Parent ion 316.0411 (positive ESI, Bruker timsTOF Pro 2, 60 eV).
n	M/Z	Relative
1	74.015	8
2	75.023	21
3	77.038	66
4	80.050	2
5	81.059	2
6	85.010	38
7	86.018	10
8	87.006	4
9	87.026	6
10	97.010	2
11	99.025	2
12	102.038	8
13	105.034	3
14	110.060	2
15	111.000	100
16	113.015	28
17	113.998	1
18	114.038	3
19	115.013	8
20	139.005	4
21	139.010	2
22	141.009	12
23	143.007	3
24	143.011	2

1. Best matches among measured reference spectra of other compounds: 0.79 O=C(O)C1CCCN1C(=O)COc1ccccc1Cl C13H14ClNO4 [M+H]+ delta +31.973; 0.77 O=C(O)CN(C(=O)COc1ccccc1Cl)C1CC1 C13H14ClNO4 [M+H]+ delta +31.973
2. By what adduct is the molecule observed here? [M+H]+
3. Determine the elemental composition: C13H14ClNO4S
4. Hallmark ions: 77.038 = phenyl
5. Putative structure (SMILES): C1CC(NC(=O)COc2ccccc2Cl)(C(=O)O)CS1
